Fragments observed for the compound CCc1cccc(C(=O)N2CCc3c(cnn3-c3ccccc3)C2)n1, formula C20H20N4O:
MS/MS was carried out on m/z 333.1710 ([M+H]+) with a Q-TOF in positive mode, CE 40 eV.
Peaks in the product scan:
77.0400 4 C6H5+
79.0558 9 C6H7+
106.0663 38 C7H8N+
117.0581 3 C8H7N+
129.0708 5
130.0677 3
134.0607 10 C8H8NO+
143.0738 5
156.0815 17 C11H10N+
163.0873 8 C9H11N2O+
166.0660 14 C12H8N+
167.0731 12 C12H9N+
168.0698 13 C11H8N2+
181.0767 8 C12H9N2+
182.0847 31 C12H10N2+
183.0924 100 C12H11N2+
CCS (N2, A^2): 188.0
